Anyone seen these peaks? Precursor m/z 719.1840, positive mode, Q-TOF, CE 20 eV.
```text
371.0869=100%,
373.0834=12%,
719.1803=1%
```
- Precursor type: [2M+Na]+
- Top-ranked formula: C17H20N2O2S2
- Elemental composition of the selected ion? C34H40N4NaO4S4+
